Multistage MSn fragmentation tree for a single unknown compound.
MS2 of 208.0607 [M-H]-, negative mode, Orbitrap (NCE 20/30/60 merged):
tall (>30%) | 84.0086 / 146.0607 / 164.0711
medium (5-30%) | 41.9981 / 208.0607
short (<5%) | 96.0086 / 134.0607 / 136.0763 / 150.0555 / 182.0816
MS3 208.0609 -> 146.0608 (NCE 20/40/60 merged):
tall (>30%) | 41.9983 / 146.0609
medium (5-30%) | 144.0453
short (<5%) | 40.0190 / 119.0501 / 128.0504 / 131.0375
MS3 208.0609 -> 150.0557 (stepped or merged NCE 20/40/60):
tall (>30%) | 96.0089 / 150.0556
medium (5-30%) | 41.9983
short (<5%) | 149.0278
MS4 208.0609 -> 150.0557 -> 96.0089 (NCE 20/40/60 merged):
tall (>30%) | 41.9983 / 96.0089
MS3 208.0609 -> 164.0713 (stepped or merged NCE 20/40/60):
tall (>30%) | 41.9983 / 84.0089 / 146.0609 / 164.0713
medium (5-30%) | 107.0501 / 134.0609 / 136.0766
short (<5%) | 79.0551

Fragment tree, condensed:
C10H10NO4- -(CH2O3)-> C9H8NO-
C10H10NO4- -(C2H2O2)-> C8H8NO2- -(C4H6)-> C4H2NO2-
C10H10NO4- -(CO2)-> C9H10NO2-
Which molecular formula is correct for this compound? C10H11NO4. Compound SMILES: O=C(O)CN1C(=O)C2CC=CCC2C1=O.
